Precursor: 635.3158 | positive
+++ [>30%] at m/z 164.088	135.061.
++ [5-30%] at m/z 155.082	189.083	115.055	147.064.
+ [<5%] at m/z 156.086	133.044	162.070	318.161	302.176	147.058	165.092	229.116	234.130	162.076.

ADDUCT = [2M+H]+
FORMULA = C17H20FN3O2
FRAGMENTS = 162.070 C10H9FN+; 135.061 C9H8F+; 133.044 C9H6F+
SMILES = Fc1ccccc1C1(NCc2nnc(C3CCCOC3)o2)CC1
INSTRUMENT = Bruker timsTOF Pro 2
COLLISION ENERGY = 60 eV
CCS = 241.8
